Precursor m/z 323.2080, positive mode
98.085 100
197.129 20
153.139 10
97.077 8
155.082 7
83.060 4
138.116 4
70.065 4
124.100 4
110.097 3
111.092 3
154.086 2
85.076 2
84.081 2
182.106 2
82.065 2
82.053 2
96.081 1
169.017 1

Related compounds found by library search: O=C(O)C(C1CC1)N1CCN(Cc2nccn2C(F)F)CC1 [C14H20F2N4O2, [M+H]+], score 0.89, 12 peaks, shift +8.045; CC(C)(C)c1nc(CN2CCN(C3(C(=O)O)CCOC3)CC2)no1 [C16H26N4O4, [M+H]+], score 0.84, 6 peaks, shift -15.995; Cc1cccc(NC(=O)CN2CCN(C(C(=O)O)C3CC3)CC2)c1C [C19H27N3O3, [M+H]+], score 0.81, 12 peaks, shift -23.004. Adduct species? [M+H]+. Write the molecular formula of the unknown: C16H26N4O3. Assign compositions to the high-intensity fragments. 197.129 C10H17N2O2+; 153.139 C9H17N2+; 98.085 C5H10N2+. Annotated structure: CC1CC(N2CCN(Cc3noc(C(C)(C)C)n3)CC2)C(=O)O1. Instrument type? Bruker timsTOF Pro 2. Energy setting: 40 eV. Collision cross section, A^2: 180.5.
